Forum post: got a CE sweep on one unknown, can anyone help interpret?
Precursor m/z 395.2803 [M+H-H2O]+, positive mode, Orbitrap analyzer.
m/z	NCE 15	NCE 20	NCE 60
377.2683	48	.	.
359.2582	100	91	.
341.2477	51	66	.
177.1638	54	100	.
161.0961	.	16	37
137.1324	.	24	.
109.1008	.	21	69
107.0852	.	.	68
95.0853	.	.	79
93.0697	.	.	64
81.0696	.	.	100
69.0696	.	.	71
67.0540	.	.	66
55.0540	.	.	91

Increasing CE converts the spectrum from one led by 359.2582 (C23H35O3+) to one led by 81.0696 (C6H9+).
1. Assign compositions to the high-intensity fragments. 377.2683 C23H37O4+, 359.2582 C23H35O3+, 341.2477 C23H33O2+, 177.1638 C13H21+, 161.0961 C11H13O+, 137.1324 C10H17+, 109.1008 C8H13+, 107.0852 C8H11+
2. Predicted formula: C23H40O6
3. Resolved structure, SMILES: CC(=CC(C)CC(CO)CC(C)CC(C)C(C)O)C=C(CC(C)C(=O)O)C(=O)O
